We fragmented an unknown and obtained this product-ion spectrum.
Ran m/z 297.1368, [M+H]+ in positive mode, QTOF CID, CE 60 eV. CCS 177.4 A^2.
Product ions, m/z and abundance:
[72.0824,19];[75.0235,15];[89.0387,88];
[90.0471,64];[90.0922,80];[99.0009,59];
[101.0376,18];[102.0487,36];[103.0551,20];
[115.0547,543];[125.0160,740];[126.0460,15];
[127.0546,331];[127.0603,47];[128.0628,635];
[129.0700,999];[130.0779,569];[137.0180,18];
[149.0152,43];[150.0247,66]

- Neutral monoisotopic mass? 296.1292
- Main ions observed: 130.0779 C10H10+, 129.0700 C10H9+, 128.0628 C10H8+, 127.0546 C10H7+, 125.0160 C7H6Cl+, 115.0547 C9H7+, 90.0922 C4H12NO+, 89.0387 C7H5+
- Product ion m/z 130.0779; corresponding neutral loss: C5H12ClN2O2
- Fingerprint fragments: 125.0160 = chlorobenzyl
- what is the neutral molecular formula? C15H21ClN2O2
- List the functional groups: alcohol; urea; benzene ring; aryl chloride
- Identify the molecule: 3-[(2R)-1-hydroxybutan-2-yl]-1-[(1r,3r)-3-(4-chlorophenyl)cyclobutyl]urea
- Canonical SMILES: CCC(CO)NC(=O)NC1CC(c2ccc(Cl)cc2)C1
